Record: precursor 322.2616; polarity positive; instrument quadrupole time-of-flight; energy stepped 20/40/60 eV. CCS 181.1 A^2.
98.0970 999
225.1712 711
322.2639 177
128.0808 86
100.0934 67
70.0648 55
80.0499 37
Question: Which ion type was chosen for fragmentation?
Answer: [M+H-H2O]+
Question: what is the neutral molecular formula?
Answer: C17H33N5O2
Question: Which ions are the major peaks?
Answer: 225.1712 C11H21N4O+; 128.0808 C5H10N3O+; 98.0970 C6H12N+
Question: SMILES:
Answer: C(=O)(NCC(CN)NC(=O)C1(C)CCCCN1)C1(C)CCCCN1
Question: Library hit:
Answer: N-{1-amino-3-[(2-methylpiperidin-2-yl)formamido]propan-2-yl}-2-methylpiperidine-2-carboxamide
